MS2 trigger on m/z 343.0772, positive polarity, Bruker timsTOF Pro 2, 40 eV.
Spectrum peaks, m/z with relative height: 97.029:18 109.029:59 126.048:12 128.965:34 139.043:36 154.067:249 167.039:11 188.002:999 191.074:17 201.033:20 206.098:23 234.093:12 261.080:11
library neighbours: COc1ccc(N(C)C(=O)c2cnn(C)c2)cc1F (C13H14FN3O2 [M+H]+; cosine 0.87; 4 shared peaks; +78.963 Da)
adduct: [M+H]+
candidate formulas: C14H15FN2O5S (+4.0 ppm), C10H20ClN4O3PS (+5.0 ppm), C17H20ClFS2 (+5.9 ppm), C20H11ClN4 (+7.9 ppm); 113 CHNOPSFCl formulas within 10 ppm
formula: C14H15FN2O5S
fragments: 188.002 C6H6NO4S+, 154.067 C8H9FNO+, 128.965 C4HO3S+, 109.029 C6H5O2+
smiles: N(C)(C(=O)c1cc(S(N)(=O)=O)oc1C)c1ccc(OC)c(F)c1
name: N-(3-fluoro-4-methoxyphenyl)-N,2-dimethyl-5-sulfamoylfuran-3-carboxamide
